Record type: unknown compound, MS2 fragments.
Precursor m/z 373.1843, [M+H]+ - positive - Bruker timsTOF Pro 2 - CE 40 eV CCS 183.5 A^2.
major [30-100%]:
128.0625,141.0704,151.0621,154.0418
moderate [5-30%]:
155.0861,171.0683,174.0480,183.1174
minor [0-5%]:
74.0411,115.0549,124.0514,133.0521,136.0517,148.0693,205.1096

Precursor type [M+H]+; M(neutral) = 373.1843 - 1.0073 = 372.1770 Da.
Exam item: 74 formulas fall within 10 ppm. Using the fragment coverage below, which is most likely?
C17H23F3N4O2 -0.8 ppm, 100%
C20H22F2N4O +2.3 ppm, 100%
C12H21FN10O3 -3.2 ppm, 100%
Coverage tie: C20H22F2N4O and C17H23F3N4O2. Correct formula C20H22F2N4O, mass error +2.3 ppm, RDBE 11.
Going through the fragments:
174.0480 C6H6F2N3O+, loss of C14H17N
171.0683 C6H8FN4O+, loss of C14H15F
155.0861 C12H11+, loss of C8H12F2N4O
154.0418 C6H5FN3O+, loss of C14H18FN
151.0621 C6H7N4O+, loss of C14H16F2
Substructure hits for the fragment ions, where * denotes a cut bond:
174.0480 *C(=O)Nc1cnn(C)c1C(F)F
151.0621 *CNC(=O)Nc1cnn(C)c1*
Correct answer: Cn1ncc(NC(=O)NCC(C)(C)c2ccc3ccccc3c2)c1C(F)F with formula C20H22F2N4O
